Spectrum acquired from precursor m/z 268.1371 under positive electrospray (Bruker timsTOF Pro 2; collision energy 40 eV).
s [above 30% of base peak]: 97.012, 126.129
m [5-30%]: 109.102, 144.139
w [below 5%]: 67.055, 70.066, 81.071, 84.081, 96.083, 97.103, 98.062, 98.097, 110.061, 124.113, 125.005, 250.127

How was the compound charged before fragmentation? [M+H]+
Formula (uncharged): C14H21NO2S
Name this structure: 1-(5-hydroxy-3,3-dimethylazepan-1-yl)-2-(thiophen-3-yl)ethan-1-one
Which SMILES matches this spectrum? CC1(C)CC(O)CCN(C(=O)Cc2ccsc2)C1
